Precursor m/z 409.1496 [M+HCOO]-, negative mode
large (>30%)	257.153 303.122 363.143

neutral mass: 364.1522
formula: C19H24O7
fragments: 363.143 C19H23O7-; 303.122 C17H19O5-; 257.153 C17H21O2-
neutral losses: CH2O2 (formic acid from the adduct) to 363.143
smiles: C1CC2C3(CC(=C)C1C3)C(C(=O)O)C1C3(C)C(=O)OC21C(O)C(O)C3O
name: Gibberellin A79
instrument: Orbitrap ID-X
collision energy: 30% (normalized)
